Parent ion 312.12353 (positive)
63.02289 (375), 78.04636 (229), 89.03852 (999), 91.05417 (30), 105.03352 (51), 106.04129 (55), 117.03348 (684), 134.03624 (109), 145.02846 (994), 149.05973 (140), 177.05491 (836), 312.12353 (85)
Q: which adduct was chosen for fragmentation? [M+H-H2O]+
Monoisotopic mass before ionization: 329.1263
Candidate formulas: C13H22F3NO3S (-1.3 ppm), C18H19NO5 (+1.5 ppm), C11H16F5N5O (-2.1 ppm), C12H20N5O4P (+4.6 ppm); 21 CHNOPSFCl formulas within 5 ppm
What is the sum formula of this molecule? C18H19NO5
Substructure-indicative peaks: 177.05491 = feruloyl acylium; 91.05417 = benzyl/tropylium
Structural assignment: COc1cc(C=CC(=O)NCC(O)c2ccc(O)cc2)ccc1O
What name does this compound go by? N-trans-Feruloyloctopamine
Which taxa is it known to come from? Solanum melongena, Caroxylon tetrandrum, Solanum tuberosum and others
Instrument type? Orbitrap ID-X, MSn scans merged into one pseudo-MS2
Which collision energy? NCE 15/20/30/40/60 merged
